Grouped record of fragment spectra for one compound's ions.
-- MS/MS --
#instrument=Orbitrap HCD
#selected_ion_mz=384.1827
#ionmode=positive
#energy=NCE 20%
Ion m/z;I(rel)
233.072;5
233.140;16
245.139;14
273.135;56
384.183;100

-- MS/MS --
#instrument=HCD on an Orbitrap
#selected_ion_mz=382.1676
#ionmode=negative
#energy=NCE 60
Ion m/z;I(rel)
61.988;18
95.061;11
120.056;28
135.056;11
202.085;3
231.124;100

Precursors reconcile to 383.1754 from 384.1827 as [M+H]+, 383.1749 from 382.1676 as [M-H]-.
- Which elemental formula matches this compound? C20H22FN5O2
- Give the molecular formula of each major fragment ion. from the [M-H]- precursor, 231.124 C12H15N4O-, 135.056 C7H7N2O-, 95.061 C5H7N2-
- Top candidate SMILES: CCCc1cc(=O)n(CC(=O)Nc2cccc(F)c2)c(-n2nc(C)cc2C)n1
